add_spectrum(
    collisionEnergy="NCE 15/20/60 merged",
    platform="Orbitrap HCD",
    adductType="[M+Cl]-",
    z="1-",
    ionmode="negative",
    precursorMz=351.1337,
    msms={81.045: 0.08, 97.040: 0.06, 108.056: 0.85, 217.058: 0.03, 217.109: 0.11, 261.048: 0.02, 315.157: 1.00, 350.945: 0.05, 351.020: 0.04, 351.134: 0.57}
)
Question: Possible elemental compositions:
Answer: C15H20N6O2 (-1.5 ppm), C12H26F2N2O3S (+3.4 ppm), C17H29ClOS (+4.9 ppm), C23H21F (+5.0 ppm); 15 CHNOPSFCl formulas within 5 ppm
Question: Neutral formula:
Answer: C15H20N6O2
Question: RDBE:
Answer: 9
Question: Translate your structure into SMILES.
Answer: Cc1ncc(NC(=O)NC2CCCC2Oc2cnn(C)c2)cn1
